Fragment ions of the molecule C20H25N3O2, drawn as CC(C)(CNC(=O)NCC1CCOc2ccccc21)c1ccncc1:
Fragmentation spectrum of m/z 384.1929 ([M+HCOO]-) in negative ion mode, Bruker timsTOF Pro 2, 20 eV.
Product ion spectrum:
120.0825 (6)
162.0930 (19)
192.1137 (67)
217.0980 (7)
338.1875 (93)
384.1926 (100)
